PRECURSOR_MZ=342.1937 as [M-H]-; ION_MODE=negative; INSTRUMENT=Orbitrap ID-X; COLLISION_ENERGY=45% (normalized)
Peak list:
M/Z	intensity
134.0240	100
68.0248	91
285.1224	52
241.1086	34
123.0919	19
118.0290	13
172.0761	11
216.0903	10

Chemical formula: C18H25N5O2. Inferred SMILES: CCCCOc1ccc(NC(=O)N2CCC(n3ccnn3)CC2)cc1. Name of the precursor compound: N-(4-butoxyphenyl)-4-(1H-1,2,3-triazol-1-yl)piperidine-1-carboxamide.
